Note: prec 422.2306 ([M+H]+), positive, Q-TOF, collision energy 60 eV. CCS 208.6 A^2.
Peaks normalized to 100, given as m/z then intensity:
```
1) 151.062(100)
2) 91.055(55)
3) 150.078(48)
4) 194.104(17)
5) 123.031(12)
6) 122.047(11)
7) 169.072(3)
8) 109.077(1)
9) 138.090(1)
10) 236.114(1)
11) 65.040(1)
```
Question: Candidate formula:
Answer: C22H27N7O2
Question: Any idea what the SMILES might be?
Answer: Cc1nn(Cc2ccccc2)c(C)c1C1COCCN1C(=O)c1nc2n(n1)CCCN2
